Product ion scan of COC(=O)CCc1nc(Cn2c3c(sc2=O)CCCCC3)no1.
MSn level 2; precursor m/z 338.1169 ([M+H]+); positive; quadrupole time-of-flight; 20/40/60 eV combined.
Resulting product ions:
w up to 5%: 112.0226 [C5H6NS+] 200.1185 260.1389
m 5 to 30%: 77.0391 91.0549 93.0706 98.0067 [C4H4NS+] 115.0397 156.0660 224.0858 [C10H14N3OS+] 246.1238 278.1497 338.1170 [C15H20N3O4S+]
s over 30%: 154.0693 [C8H12NS+] 164.1190 182.0640 [C9H12NOS+]
Collision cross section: 174.4
